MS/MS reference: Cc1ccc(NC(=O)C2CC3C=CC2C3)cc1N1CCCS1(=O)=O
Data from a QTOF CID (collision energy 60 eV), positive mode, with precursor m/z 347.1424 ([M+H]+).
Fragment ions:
          mz    rel. int.
    199.0869           16
    197.1085           10
    189.1028           28
    171.0920            9
    161.1079           18
    159.0920           21
    158.0839           15
    147.0923           20
    146.0842           22
    145.0763           16
    144.0818           54
    136.0756           19
    135.0922          100
    132.0685           13
    118.0668            9
    107.0739           19
CCS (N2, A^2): 188.1
